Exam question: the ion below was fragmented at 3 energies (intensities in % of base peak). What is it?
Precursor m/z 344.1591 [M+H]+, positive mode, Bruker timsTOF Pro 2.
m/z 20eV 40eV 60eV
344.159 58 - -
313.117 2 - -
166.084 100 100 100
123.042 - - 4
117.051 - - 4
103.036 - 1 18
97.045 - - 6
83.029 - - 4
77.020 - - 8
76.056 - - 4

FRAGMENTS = 166.084 C7H11F3N+; 103.036 C5H5F2+
FORMULA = C16H20F3N3O2
SMILES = C1C(C(F)(F)F)CCCN1CC(=O)Nc1cccc(C(=O)NC)c1
NAME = N-methyl-3-{2-[3-(trifluoromethyl)piperidin-1-yl]acetamido}benzamide
